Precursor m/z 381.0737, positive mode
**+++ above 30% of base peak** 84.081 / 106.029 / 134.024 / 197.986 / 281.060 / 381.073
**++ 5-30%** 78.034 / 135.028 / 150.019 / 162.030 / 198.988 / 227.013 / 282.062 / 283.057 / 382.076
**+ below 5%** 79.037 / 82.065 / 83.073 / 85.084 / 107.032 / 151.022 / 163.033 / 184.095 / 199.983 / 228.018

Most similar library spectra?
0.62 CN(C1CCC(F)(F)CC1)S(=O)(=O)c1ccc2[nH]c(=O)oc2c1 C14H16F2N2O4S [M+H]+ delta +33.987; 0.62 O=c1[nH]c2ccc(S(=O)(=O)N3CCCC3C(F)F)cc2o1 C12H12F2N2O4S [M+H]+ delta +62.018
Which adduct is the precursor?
[M+H]+
Formula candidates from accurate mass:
C14H15F3N2O5S (+2.8 ppm), C10H20ClF2N4O3PS (+3.7 ppm), C12H23F2O5PS2 (-7.5 ppm); 188 CHNOPSFCl formulas within 10 ppm
Neutral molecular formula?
C14H15F3N2O5S
Functional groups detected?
sulfonamide, benzene ring, piperidine, trifluoromethyl
Identify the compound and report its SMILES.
O=S(=O)(c1ccc2[nH]c(=O)oc2c1)N1CCCC(OCC(F)(F)F)C1
MS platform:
Bruker timsTOF Pro 2
Energy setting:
stepped 20/40/60 eV
CCS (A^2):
175.3
